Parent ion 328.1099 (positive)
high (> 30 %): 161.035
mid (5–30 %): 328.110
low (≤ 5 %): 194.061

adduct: [M+H]+
neutral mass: 327.1019
formula: C17H14FN3O3
smiles: O=C(c1ccc2[nH]c(=O)[nH]c2c1)N1CCOc2cccc(F)c2C1
instrument: Bruker timsTOF Pro 2
collision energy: 20 eV
ccs: 173.9
